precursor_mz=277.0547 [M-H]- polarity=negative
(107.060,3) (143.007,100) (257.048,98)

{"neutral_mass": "278.0622", "formula": "C14H12ClFN2O", "groups": "amide; benzene ring; pyridine; aryl fluoride; aryl chloride", "smiles": "Cc1ncccc1NC(=O)Cc1cccc(Cl)c1F", "instrument": "Bruker timsTOF Pro 2", "collision_energy": "stepped 20/40/60 eV", "ccs": "184.5"}
